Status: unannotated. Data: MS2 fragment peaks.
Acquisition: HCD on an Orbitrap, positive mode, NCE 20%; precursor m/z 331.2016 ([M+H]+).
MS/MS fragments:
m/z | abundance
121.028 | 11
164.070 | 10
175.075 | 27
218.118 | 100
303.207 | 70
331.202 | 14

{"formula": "C19H26N2O3", "smiles": "CC(C)CC1C(=O)NCCN1C(=O)c1ccc(OCC2CC2)cc1"}
